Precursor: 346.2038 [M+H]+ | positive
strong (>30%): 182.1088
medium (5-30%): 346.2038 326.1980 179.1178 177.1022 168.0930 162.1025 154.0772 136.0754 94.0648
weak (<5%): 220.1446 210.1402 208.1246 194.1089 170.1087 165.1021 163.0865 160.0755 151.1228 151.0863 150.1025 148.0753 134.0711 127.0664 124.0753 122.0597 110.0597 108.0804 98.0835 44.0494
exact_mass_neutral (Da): 345.1965
Molecular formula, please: C18H24FN5O
Rings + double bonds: 9
Candidate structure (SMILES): c1(N2CCCN(Cc3ccn(C)c(=O)c3)CC2)ncnc(CC)c1F
MS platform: Orbitrap ID-X
Which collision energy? NCE 45
